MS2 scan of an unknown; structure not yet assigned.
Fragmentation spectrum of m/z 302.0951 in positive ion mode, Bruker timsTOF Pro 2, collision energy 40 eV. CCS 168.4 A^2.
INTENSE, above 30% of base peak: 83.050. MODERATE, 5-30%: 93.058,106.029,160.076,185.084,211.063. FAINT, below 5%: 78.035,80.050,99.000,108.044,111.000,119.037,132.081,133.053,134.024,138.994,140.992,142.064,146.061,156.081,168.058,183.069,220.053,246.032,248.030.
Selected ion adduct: [M+H]+. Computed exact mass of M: 301.0870. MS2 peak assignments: 211.063 C13H9NO2+, 185.084 C12H11NO+, 106.029 C6H4NO+, 93.058 C6H7N+, 83.050 C5H7O+. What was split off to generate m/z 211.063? C4H8Cl. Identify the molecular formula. C17H16ClNO2. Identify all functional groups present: amide, benzene ring, aryl chloride. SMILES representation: CC1CC1C(=O)Nc1ccccc1Oc1ccccc1Cl.
